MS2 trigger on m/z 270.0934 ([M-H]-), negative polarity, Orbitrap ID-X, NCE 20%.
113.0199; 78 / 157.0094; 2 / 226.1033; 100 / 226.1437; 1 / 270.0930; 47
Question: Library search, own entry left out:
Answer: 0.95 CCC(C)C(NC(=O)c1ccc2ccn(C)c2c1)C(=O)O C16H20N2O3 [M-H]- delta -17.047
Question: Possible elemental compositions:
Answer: C6H12F3N7O2 (+0.8 ppm), C9H14FN7S (-3.2 ppm), C10H20Cl2FN3 (-4.3 ppm), C13H15F2NO3 (-4.9 ppm); 14 CHNOPSFCl formulas within 5 ppm
Question: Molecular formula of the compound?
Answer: C13H15F2NO3
Question: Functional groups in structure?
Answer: carboxylic acid; amide; benzene ring; aryl fluoride
Question: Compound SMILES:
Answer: CC(C)CC(NC(=O)c1ccc(F)c(F)c1)C(=O)O
Question: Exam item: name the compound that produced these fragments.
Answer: 2-[(3,4-DIFLUOROPHENYL)FORMAMIDO]-4-METHYLPENTANOIC ACID
